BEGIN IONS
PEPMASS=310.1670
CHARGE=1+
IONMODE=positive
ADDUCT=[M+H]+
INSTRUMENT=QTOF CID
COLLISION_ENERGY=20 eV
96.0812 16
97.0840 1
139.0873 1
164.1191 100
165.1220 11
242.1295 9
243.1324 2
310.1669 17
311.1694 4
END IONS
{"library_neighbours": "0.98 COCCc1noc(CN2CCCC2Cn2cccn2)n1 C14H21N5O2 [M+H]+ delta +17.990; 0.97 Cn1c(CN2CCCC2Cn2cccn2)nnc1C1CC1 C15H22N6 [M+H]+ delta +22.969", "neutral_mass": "309.1590", "formula": "C17H19N5O", "rdbe": "11", "smiles": "c1ccc(-c2nnc(CN3CCCC3Cn3cccn3)o2)cc1"}
